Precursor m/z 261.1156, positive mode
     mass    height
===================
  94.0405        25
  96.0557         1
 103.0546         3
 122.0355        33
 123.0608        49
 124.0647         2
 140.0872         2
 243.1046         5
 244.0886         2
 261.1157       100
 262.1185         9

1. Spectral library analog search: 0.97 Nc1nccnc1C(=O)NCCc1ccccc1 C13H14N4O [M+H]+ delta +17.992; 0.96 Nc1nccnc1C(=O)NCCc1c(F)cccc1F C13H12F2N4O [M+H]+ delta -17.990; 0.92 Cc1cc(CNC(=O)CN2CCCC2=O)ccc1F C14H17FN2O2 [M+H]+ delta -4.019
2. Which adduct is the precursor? [M+H]+
3. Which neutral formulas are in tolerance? C12H18ClFN2O (-3.3 ppm), C13H13FN4O (+3.8 ppm), C8H13F5N4 (+8.8 ppm); 19 CHNOPSFCl formulas within 10 ppm
4. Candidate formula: C13H13FN4O
5. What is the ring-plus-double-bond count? 9
6. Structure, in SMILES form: Nc1nccnc1C(=O)NCCc1ccccc1F
7. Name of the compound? 3-amino-N-[2-(2-fluorophenyl)ethyl]pyrazine-2-carboxamide
8. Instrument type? Bruker timsTOF Pro 2
9. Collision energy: 20 eV
